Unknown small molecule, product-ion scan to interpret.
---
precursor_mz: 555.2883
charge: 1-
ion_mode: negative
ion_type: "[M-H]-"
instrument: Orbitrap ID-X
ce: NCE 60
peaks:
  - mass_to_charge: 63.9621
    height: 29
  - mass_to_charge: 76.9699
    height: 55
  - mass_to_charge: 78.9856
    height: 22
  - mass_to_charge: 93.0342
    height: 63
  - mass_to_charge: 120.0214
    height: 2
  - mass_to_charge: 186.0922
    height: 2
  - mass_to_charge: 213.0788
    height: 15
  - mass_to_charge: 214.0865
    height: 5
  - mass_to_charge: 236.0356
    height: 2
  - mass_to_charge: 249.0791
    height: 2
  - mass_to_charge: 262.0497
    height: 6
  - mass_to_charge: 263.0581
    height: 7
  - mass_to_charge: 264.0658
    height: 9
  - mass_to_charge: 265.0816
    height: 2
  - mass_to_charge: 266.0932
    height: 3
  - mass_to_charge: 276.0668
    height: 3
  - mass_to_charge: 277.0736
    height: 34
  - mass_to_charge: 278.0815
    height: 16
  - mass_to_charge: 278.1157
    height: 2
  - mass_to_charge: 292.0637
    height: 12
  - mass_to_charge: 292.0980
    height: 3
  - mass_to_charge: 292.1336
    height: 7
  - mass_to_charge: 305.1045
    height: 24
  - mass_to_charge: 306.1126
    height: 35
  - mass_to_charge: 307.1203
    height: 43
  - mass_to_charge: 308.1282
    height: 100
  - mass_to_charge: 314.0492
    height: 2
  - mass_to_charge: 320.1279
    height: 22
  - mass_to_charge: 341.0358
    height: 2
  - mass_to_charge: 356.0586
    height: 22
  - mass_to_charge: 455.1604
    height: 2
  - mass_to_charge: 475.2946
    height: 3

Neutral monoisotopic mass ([M-H]-): 555.2883 + 1.0073 = 556.2956 Da
A 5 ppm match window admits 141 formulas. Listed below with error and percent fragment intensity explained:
C24H41FN8O4S 0.0 ppm, 59%
C20H46ClN10O2PS +0.7 ppm, 48%
C25H45N6O4PS -0.9 ppm, 56%
C31H41FN2O6 +1.3 ppm, 74%
C31H44N2O5S -2.7 ppm, 98%
m/z 76.9699 -> CHO2S- (from C31H44N2O5S); no match within C31H41FN2O6.
Assigned: C31H44N2O5S; ppm error -2.7; rings + double bonds 11.
Going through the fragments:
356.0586 C18H14NO5S-, loss of C13H29N
320.1279 C20H18NO3-, loss of C11H25NO2S
308.1282 C19H18NO3-, loss of C12H25NO2S
307.1203 C19H17NO3-, loss of C12H26NO2S
306.1126 C19H16NO3-, loss of C12H27NO2S
305.1045 C19H15NO3-, loss of C12H28NO2S
93.0342 C6H5O-, loss of C25H38N2O4S
76.9699 CHO2S-, loss of C30H42N2O3
63.9621 O2S-, loss of C31H43N2O3
Observed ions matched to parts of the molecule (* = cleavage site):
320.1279 *COc1ccc(C(=O)c2c(CCCC)oc3ccc(N*)cc23)cc1
308.1282 *Nc1ccc2oc(CCCC)c(C(=O)c3ccc(O*)cc3)c2c1
307.1203 *Nc1ccc2oc(CCCC)c(C(=O)c3ccc(O*)cc3)c2c1
306.1126 *Nc1ccc2oc(CCCC)c(C(=O)c3ccc(O*)cc3)c2c1
What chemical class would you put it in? Carbonyl compounds
The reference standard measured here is Dronedarone, C31H44N2O5S, CCCCc1oc2ccc(NS(C)(=O)=O)cc2c1C(=O)c1ccc(OCCCN(CCCC)CCCC)cc1.
